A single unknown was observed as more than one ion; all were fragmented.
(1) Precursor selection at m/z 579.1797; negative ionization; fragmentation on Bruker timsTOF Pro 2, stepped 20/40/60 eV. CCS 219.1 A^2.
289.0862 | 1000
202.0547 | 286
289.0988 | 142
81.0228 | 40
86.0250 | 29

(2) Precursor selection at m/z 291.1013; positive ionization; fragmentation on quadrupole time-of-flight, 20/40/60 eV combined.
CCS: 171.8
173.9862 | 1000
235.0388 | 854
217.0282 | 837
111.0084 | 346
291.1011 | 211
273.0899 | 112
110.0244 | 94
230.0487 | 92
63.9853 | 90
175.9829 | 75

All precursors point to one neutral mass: 290.0935 from 579.1797 as [2M-H]-; 290.0940 from 291.1013 as [M+H]+.
1. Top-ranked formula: C11H18N2O5S
2. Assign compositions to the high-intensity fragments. from the [M+H]+ precursor, 273.0899 C11H17N2O4S+; 235.0388 C7H11N2O5S+; 217.0282 C7H9N2O4S+; 173.9862 C5H4NO4S+; 110.0244 C5H4NO2+
3. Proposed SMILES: CC(C)(C)NS(=O)(=O)c1ccc(C(=O)NCCO)o1
4. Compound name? 5-(tert-butylsulfamoyl)-N-(2-hydroxyethyl)furan-2-carboxamide
